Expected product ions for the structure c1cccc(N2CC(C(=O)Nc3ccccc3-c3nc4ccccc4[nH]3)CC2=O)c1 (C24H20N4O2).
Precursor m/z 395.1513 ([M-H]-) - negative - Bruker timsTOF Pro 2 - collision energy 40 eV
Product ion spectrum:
m/z 208.088=100, 218.072=2, 246.104=5, 256.087=3, 258.105=6.
